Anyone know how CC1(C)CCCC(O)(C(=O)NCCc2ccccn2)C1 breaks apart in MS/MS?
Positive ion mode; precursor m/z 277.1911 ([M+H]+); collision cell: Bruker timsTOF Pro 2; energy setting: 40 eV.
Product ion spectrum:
<peaks>
[67.054, 0.063]
[78.034, 0.047]
[81.070, 0.037]
[94.065, 0.074]
[106.066, 1.000]
[109.102, 0.316]
[123.092, 0.092]
[127.113, 0.037]
[137.097, 0.039]
[149.072, 0.079]
</peaks>
CCS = 169.4
